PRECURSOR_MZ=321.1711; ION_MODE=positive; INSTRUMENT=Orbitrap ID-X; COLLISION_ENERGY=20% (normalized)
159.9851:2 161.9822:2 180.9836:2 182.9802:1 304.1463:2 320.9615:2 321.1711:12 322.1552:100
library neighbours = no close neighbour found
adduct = [M+H]+
formula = C19H20N4O
smiles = NC(=O)c1cccc2cn(-c3ccc(C4CCCNC4)cc3)nc12
name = Niraparib
